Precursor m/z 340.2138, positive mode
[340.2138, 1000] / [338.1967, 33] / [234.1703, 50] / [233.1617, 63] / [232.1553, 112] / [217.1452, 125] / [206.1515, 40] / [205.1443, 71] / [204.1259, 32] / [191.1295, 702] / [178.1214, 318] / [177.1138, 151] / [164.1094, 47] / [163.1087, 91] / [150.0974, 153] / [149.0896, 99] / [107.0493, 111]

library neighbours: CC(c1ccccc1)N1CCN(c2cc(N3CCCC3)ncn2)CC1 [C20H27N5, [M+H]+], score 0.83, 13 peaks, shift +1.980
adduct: [M+H]+
candidate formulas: C16H34FNOS2 (-0.2 ppm), C19H25N5O (+1.8 ppm), C15H33NO5S (-4.2 ppm), C16H31F2NO2S (+6.4 ppm); 22 CHNOPSFCl formulas within 10 ppm
formula: C19H25N5O
fragments: 234.1703 C12H20N5+, 232.1553 C12H18N5+, 217.1452 C12H17N4+, 205.1443 C11H17N4+, 191.1295 C10H15N4+, 178.1214 C11H16NO+, 177.1138 C9H13N4+, 107.0493 C7H7O+
rdbe: 10
smiles: Oc1cccc(CN2CCN(c3cc(N4CCCC4)ncn3)CC2)c1
name: 3-({4-[6-(pyrrolidin-1-yl)pyrimidin-4-yl]piperazin-1-yl}methyl)phenol
instrument: Bruker timsTOF Pro 2
collision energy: 40 eV
ccs: 192.8
